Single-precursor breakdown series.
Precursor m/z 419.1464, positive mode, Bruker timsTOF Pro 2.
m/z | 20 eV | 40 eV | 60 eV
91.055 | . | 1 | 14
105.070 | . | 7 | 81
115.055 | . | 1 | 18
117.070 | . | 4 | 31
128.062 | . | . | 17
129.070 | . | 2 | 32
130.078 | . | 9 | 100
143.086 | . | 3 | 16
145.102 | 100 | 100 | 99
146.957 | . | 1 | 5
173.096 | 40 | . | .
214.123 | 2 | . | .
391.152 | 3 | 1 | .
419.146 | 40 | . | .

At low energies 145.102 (C11H13+) dominates the spectrum; 130.078 (C10H10+) does so at high energies.
Adduct	[M+H]+
Formula	C21H26N2O3S2
Smiles	Cc1cc(C)cc(C2(C(=O)N3CCC(NS(=O)(=O)c4cccs4)CC3)CC2)c1
